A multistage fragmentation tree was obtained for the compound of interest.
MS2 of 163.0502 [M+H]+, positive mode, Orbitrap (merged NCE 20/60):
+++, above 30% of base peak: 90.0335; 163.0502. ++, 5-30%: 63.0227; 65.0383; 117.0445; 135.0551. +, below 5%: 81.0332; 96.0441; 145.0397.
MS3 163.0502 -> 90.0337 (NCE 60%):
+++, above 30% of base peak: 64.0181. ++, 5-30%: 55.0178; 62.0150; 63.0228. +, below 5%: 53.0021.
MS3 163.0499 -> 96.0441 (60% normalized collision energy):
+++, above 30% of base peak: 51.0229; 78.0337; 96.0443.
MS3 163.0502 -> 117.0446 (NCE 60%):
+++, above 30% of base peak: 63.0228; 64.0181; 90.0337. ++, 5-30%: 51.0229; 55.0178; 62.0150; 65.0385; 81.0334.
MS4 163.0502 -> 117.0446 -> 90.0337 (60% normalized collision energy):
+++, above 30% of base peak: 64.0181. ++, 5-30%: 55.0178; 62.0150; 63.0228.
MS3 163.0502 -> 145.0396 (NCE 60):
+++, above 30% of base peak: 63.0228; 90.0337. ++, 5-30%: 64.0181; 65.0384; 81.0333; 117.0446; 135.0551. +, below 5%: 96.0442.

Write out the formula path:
C8H7N2O2+ -(CH2O2)-> C7H5N2+ -(CHN)-> C6H4N+
C8H7N2O2+ -(H2O)-> C8H5N2O+
FORMULA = C8H6N2O2
SMILES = O=C(O)c1cn2ccccc2n1
